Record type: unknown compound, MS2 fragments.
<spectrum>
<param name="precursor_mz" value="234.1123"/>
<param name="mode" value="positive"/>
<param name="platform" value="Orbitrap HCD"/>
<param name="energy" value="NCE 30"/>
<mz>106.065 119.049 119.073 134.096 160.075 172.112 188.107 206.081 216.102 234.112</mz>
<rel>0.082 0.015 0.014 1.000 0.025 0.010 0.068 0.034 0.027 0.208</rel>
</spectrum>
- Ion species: [M+H]+
- Exact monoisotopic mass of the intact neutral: 233.1052
- What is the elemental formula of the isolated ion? C13H16NO3+
- What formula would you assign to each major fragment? 206.081 C11H12NO3+, 188.107 C12H14NO+, 134.096 C9H12N+, 106.065 C7H8N+
- State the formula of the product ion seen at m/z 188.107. C12H14NO+
- Characteristic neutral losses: C2H4 (ethylene) to 206.081; CH2O2 (formic acid (or H2O + CO)) to 188.107
- Write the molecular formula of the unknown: C13H15NO3
- Determine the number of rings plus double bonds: 7
- Functional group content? carboxylic acid, lactam, benzene ring
- Assigned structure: c1cccc(CC)c1N1CC(C(=O)O)CC1=O
- What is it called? 1-(2-ethylphenyl)-5-oxopyrrolidine-3-carboxylic acid
